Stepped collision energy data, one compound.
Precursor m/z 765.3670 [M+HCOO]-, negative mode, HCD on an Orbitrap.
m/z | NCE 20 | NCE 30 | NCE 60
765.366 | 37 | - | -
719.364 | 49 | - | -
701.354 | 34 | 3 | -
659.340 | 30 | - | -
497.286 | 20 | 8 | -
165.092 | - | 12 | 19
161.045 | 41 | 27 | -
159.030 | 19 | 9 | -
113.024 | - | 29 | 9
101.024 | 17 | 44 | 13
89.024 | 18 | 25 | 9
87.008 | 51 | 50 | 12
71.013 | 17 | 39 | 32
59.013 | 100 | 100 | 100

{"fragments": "719.364 C38H55O13-; 701.354 C38H53O12-; 659.340 C36H51O11-; 165.092 C10H13O2-; 161.045 C6H9O5-; 159.030 C6H7O5-; 113.024 C5H5O3-; 101.024 C4H5O3-", "formula": "C38H56O13", "class": "Steroidal glycosides", "smiles": "CC(=O)OC(C)(C)C=CC(=O)C(C)(O)C1C(O)CC2(C)C3CC=C4C(CC(OC5OC(CO)C(O)C(O)C5O)C(=O)C4(C)C)C3(C)C(=O)CC12C", "name": "Arvenin I", "main_family": "Cucurbitaceae"}
